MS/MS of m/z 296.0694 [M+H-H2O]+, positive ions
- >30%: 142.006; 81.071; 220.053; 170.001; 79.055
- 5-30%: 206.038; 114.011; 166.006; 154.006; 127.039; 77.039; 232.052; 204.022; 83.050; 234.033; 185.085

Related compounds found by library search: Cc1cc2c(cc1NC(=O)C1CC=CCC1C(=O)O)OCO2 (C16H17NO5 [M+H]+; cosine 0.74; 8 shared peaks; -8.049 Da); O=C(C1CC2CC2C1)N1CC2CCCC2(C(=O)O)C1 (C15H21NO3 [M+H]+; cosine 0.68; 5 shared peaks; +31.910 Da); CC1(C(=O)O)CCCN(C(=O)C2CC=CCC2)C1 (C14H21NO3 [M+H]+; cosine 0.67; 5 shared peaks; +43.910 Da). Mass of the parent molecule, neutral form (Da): 313.0717. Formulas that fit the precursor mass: C14H16ClNO5 (+3.2 ppm), C9H17Cl2N5O3 (+5.9 ppm), C9H13F6NO4 (-7.0 ppm), C8H14F2N5O4P (-7.9 ppm); 59 CHNOPSFCl formulas within 10 ppm. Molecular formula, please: C14H16ClNO5. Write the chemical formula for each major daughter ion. 220.053 C12H11ClNO+, 170.001 C7H5ClNO2+, 142.006 C6H5ClNO+, 81.071 C6H9+, 79.055 C6H7+. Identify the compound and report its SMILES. O=C(O)CC1(C(=O)Nc2cccc(Cl)c2O)CCOCC1. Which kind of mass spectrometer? Bruker timsTOF Pro 2. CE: 40 eV. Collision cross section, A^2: 162.2.
